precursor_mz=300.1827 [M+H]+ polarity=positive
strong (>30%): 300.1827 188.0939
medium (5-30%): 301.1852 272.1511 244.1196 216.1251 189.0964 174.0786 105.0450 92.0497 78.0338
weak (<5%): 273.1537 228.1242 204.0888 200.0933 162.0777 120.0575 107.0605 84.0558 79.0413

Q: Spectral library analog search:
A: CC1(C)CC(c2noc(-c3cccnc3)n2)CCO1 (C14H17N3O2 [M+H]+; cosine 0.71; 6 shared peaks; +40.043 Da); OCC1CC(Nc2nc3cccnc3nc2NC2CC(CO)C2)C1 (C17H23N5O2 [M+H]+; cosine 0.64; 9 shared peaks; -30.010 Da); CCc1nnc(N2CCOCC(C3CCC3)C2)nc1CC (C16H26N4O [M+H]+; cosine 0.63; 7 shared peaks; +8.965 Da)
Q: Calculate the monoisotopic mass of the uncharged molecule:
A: 299.1746
Q: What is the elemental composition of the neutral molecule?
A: C16H21N5O
Q: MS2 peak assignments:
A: 272.1511 C14H18N5O+, 216.1251 C11H14N5+, 188.0939 C9H10N5+
Q: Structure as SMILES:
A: c1cccc(-c2nnc(N3CCOCC4(CC4)C3)n2CC)n1
Q: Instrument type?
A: Bruker timsTOF Pro 2
Q: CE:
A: stepped 20/40/60 eV
Q: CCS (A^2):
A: 166.3
